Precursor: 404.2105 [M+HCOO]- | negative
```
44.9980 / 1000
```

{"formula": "C19H26FN5O", "smiles": "CCn1nc(C)c(NC(=O)NC2CCCN(c3ccccc3F)C2)c1C", "instrument": "Orbitrap ID-X", "collision_energy": "NCE 20"}
